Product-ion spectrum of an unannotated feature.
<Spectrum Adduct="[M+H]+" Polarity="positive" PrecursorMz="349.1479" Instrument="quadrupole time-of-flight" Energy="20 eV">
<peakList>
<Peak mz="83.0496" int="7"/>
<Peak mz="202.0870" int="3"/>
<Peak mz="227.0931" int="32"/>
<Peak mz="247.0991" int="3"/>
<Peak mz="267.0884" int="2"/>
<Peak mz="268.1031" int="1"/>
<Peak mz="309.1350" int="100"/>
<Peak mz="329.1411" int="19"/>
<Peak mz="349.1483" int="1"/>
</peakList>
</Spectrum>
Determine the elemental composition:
C17H18F2N4O2
Structural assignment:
Cc1[nH]nc(C(F)F)c1NC(=O)c1cccc(NC(=O)C2CC2C)c1
